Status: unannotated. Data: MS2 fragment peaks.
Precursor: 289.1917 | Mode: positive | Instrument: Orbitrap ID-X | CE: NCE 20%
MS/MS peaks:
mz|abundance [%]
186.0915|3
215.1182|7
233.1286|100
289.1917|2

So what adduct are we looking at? [M+H]+. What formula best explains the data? C17H24N2O2. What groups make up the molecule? ester, secondary amine, aniline nitrogen, benzene ring, pyrrolidine. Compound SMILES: CC(C)(C)OC(=O)C12CNCC1CN(c1ccccc1)C2.
